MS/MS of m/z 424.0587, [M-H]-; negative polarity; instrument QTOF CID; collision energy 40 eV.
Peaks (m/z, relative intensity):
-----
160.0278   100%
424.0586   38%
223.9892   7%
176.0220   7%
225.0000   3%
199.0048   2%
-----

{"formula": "C18H14F3N3O4S", "smiles": "O=c1[nH]c(=O)c2cc(S(=O)(=O)N3CCc4c(cccc4C(F)(F)F)C3)ccc2[nH]1"}
